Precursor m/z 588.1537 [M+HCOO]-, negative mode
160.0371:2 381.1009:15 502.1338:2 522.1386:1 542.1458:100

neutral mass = 543.1552
candidate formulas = C26H24F3N5O3S (+0.6 ppm), C14H24F6N9O5P (+2.3 ppm), C32H25F3NO2P (-3.7 ppm), C28H31ClNO6P (-4.2 ppm), C21H30F4N3O5PS (-4.6 ppm); 268 CHNOPSFCl formulas within 5 ppm
formula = C26H24F3N5O3S
smiles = C(CCc1cc(-c2ccccc2)n(-c2ccc(S(N)(=O)=O)cc2)n1)NC(=O)Nc1ccc(C(F)(F)F)cc1
name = PTUPB
instrument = Orbitrap ID-X
collision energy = 15% (normalized)
